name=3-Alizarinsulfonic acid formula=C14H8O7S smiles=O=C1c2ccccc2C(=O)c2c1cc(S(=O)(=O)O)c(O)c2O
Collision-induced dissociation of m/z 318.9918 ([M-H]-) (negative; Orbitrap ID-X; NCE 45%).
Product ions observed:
318.9901 162 "C14H7O7S-", 255.0288 112, 239.0339 999 "C14H7O4-"
